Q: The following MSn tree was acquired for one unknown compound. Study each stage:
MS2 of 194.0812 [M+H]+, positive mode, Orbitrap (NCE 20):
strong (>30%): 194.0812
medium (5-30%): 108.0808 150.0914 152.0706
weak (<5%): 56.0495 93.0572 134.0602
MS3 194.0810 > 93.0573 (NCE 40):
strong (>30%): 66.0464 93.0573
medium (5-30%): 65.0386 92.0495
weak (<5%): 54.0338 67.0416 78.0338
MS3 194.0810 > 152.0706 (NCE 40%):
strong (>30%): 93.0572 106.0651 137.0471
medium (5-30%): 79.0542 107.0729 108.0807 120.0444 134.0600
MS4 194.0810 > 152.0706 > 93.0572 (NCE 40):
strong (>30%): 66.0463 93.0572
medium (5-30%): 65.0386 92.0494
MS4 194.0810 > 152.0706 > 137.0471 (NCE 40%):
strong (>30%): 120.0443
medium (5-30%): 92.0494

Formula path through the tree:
C10H12NO3+ -(C4H5O3)-> C6H7N+
C10H12NO3+ -(C2H2O)-> C8H10NO2+ -(C2H3O2)-> C6H7N+
C10H12NO3+ -(C2H2O)-> C8H10NO2+ -(CH3)-> C7H7NO2+
formula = C10H11NO3
smiles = CC(=O)N(C)c1ccc(C(=O)O)cc1
